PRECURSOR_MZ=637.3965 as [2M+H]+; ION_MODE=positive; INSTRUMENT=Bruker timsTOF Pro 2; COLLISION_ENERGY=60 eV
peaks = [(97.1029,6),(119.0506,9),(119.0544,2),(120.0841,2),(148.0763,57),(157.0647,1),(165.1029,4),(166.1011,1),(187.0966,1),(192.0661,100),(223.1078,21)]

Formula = C18H26N2O3
Fragments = 223.1078 C11H15N2O3+; 192.0661 C10H10NO3+; 165.1029 C9H13N2O+; 148.0763 C9H10NO+; 119.0506 C8H7O+; 97.1029 C7H13+
Groups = amide; benzene ring
Smiles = CNC(=O)c1cccc(CNC(=O)COC2CCCCC2C)c1
